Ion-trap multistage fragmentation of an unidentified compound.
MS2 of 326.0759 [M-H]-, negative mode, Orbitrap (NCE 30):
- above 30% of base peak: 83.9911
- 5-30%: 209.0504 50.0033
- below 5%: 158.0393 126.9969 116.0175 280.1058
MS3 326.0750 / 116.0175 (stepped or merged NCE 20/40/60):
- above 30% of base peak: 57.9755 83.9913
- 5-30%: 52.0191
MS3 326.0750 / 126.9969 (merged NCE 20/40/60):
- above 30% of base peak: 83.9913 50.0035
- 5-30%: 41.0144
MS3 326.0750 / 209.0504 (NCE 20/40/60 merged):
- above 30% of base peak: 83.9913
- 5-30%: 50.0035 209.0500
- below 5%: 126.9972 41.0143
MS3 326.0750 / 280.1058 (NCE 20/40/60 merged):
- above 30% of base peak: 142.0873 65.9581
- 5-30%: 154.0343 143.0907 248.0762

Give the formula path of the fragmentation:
C12H16N5O2S2-, minus C8H13N3OS gives C4H3N2OS-
C12H16N5O2S2-, minus C4H7NOS gives C8H9N4OS-
formula	C12H17N5O2S2
smiles	COCCc1nsc(NC(C)CNC(=O)c2ccsn2)n1
